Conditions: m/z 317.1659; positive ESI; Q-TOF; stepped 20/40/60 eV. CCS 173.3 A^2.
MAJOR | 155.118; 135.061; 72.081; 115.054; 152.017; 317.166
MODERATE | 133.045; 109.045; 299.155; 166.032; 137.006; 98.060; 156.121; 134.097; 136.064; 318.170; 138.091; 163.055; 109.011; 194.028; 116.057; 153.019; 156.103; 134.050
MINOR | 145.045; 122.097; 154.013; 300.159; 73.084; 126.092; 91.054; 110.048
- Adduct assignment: [M+H]+
- Monoisotopic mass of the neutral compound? 316.1587
- What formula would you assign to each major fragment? 299.155 C18H20FN2O+, 155.118 C8H15N2O+, 135.061 C9H8F+, 133.045 C9H6F+, 115.054 C9H7+, 109.045 C7H6F+, 98.060 C5H8NO+, 72.081 C4H10N+
- What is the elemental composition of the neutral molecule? C18H21FN2O2
- Which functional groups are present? amide, lactam, benzene ring, aryl fluoride
- Which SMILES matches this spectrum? O=C(CC=Cc1cccc(F)c1)NCC1CC(=O)N(C2CC2)C1
